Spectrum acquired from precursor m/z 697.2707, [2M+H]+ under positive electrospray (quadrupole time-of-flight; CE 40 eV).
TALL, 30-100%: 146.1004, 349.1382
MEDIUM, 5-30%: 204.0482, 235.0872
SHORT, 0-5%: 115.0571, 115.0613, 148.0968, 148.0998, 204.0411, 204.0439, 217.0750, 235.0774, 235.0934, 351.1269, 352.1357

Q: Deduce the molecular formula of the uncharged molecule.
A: C18H21FN2O2S
Q: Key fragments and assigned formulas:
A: 349.1382 C18H22FN2O2S+, 146.1004 C7H16NS+
Q: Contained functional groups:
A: amide; thioether; benzene ring; pyridine; aryl fluoride
Q: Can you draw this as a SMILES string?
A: CSC1CCCC1N(C)C(=O)c1c[nH]c2c(C)cc(F)cc2c1=O
Q: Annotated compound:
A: 6-fluoro-N,8-dimethyl-N-[2-(methylsulfanyl)cyclopentyl]-4-oxo-1,4-dihydroquinoline-3-carboxamide
